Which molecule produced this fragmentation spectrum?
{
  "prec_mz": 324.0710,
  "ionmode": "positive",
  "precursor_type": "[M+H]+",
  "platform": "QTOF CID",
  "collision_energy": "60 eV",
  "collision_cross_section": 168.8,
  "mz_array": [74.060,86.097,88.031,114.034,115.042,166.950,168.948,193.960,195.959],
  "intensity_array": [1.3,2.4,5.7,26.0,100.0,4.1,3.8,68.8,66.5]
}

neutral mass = 323.0633
precursor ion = C14H19BrN3O+
fragments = 193.960 C8H5BrN+, 115.042 C8H5N+, 114.034 C8H4N+
formula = C14H18BrN3O
rdbe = 7
groups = amide, secondary amine, nitrile, benzene ring, aryl bromide
smiles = CN(C)C(=O)C(C)(C)NCc1ccc(C#N)cc1Br
